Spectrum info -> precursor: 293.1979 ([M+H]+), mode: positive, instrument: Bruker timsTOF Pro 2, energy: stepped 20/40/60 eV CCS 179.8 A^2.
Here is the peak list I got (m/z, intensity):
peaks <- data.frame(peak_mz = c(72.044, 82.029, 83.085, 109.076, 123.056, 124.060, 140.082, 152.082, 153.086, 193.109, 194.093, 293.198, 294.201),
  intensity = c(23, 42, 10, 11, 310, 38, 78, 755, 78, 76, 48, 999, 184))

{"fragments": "194.093 C9H12N3O2+; 193.109 C9H13N4O+; 152.082 C7H10N3O+; 140.082 C6H10N3O+; 123.056 C6H7N2O+", "formula": "C15H24N4O2", "rdbe": "6", "groups": "amide; methoxy; aniline nitrogen; pyrimidine", "smiles": "COc1nc(C)cc(NCCC(=O)NC2CCCCC2)n1"}
